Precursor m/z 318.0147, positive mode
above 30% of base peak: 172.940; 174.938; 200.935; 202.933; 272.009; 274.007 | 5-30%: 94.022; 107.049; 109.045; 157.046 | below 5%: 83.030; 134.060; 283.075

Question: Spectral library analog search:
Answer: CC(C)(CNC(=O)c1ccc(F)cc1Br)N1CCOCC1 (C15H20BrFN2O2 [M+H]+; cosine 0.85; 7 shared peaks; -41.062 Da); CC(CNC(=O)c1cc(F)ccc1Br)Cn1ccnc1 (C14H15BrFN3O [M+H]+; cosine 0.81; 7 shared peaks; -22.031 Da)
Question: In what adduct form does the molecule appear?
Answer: [M+H]+
Question: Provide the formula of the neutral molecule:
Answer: C12H13BrFNO3
Question: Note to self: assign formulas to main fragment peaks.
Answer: 272.009 C11H12BrFNO+; 200.935 C7H3BrFO+; 172.940 C6H3BrF+; 109.045 C7H6F+; 94.022 C6H3F+
Question: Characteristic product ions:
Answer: 109.045 = fluorobenzyl
Question: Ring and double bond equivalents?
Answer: 6
Question: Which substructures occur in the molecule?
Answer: carboxylic acid; amide; benzene ring; aryl fluoride; aryl bromide
Question: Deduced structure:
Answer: CC(C)C(NC(=O)c1cc(Br)ccc1F)C(=O)O
Question: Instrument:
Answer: Bruker timsTOF Pro 2
Question: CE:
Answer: 20/40/60 eV combined
Question: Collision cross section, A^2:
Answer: 159.1
